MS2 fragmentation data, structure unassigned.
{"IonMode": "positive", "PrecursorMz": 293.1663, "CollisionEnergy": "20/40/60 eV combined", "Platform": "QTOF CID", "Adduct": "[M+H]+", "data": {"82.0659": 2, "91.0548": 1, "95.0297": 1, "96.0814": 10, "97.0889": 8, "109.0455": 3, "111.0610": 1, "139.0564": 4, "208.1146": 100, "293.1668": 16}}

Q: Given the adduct [M+H]+, what is the neutral mass? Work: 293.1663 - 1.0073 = 292.1590 Da.
14 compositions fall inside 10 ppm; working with C16H21FN2O2 (+1.1 ppm; RDBE 7).
Fragment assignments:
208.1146 C12H15FNO+, loss of C4H7NO
139.0564 C8H8FO+, loss of C8H14N2O
109.0455 C7H6F+, loss of C9H16N2O2; fluorobenzyl
97.0889 C6H11N+, loss of C10H11FNO2
96.0814 C6H10N+, loss of C10H12FNO2
Structural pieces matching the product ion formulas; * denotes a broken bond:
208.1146 *C1CCCN1CCOc1cccc(F)c1
139.0564 *CCOc1cccc(F)c1
97.0889 *CCN1CCCC1*
96.0814 *CCN1CCCC1*
Compound: N-cyclopropyl-1-[2-(3-fluorophenoxy)ethyl]pyrrolidine-2-carboxamide. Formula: C16H21FN2O2. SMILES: O=C(NC1CC1)C1CCCN1CCOc1cccc(F)c1.
